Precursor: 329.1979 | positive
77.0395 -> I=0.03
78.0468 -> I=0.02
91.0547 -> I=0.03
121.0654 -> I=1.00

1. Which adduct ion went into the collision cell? [M+H]+
2. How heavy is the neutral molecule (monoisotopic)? 328.1899
3. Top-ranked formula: C18H24N4O2
4. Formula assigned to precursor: C18H25N4O2+
5. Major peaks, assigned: 121.0654 C8H9O+; 77.0395 C6H5+
6. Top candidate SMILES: C1CN(Cc2ccc(OC)cc2)CCN(c2nc(C3CC3)no2)C1
7. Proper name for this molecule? 1-(3-cyclopropyl-1,2,4-oxadiazol-5-yl)-4-[(4-methoxyphenyl)methyl]-1,4-diazepane
8. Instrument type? Bruker timsTOF Pro 2
9. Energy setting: 40 eV
10. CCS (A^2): 178.1
